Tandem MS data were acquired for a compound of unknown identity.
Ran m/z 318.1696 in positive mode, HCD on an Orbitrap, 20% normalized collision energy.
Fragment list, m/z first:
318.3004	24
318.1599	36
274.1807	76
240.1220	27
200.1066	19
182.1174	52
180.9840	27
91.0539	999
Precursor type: [M+H]+. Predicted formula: C18H23NO4. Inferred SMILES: c1ccc(COC(=O)N2CCC(C3CC(C(=O)O)C3)CC2)cc1.
